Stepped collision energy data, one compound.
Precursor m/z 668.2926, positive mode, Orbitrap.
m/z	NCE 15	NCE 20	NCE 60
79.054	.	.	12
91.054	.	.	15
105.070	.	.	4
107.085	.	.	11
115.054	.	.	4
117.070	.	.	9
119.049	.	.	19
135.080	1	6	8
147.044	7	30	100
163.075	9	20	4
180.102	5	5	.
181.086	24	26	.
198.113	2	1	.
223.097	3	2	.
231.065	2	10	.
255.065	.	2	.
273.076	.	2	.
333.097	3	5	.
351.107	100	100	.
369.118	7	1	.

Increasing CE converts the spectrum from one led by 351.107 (C17H19O8+) to one led by 147.044 (C9H7O2+).
adduct: [M+NH4]+
formula: C32H42O14
smiles: CC(=O)OCC1(O)CCC2C(COC3OC(CO)C(O)C(O)C3OC(=O)C=Cc3ccc(O)cc3)=COC(OC(=O)CC(C)C)C21
